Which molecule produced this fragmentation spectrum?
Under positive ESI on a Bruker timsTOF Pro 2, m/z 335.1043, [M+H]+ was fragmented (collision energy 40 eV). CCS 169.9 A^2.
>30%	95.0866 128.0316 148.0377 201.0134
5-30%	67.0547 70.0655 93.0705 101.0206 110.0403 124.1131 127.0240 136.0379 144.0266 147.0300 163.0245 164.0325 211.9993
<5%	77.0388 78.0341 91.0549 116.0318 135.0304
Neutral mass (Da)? 334.0963. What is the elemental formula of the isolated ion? C14H18F3N2O2S+. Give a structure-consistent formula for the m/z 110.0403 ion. C6H5FN+. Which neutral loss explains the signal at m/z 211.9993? C8H13N. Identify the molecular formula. C14H17F3N2O2S. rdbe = 6. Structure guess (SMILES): CN(CC1CC=CCC1)S(=O)(=O)c1cccnc1C(F)(F)F.
